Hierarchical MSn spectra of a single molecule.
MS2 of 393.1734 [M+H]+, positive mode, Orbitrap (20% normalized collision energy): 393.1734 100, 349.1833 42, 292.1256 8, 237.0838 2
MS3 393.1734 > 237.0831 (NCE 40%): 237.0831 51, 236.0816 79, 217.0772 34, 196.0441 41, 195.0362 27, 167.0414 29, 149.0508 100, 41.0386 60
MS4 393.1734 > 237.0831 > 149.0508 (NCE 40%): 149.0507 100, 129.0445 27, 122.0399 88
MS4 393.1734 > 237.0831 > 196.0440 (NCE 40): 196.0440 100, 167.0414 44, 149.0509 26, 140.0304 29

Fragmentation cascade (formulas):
C19H23F2N4O3+ -(C7H12N2O2)-> C12H11F2N2O+ -(C3H5)-> C9H6F2N2O+
1. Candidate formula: C19H22F2N4O3
2. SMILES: CC1CN(c2c(F)c(N)c3c(=O)c(C(=O)O)cn(C4CC4)c3c2F)CC(C)N1
3. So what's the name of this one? sparfloxacin
